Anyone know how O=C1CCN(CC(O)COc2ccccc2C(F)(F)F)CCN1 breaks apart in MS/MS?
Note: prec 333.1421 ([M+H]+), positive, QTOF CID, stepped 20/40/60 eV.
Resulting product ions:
m/z 85.076, intensità 5 <C4H9N2+> / m/z 98.060, intensità 7 <C5H8NO+> / m/z 111.092, intensità 4 <C6H11N2+> / m/z 127.036, intensità 5 / m/z 127.087, intensità 7 <C6H11N2O+> / m/z 147.045, intensità 10 / m/z 153.102, intensità 3 <C8H13N2O+> / m/z 208.077, intensità 9 <C11H11FNO2+> / m/z 231.113, intensità 4 <C13H15N2O2+> / m/z 248.089, intensità 14 <C11H13F3NO2+> / m/z 262.105, intensità 6 <C12H15F3NO2+> / m/z 273.121, intensità 5 <C13H16F3N2O+> / m/z 274.105, intensità 7 <C13H15F3NO2+> / m/z 291.132, intensità 80 <C13H18F3N2O2+> / m/z 293.130, intensità 13 <C15H18FN2O3+> / m/z 333.143, intensità 100 <C15H20F3N2O3+>
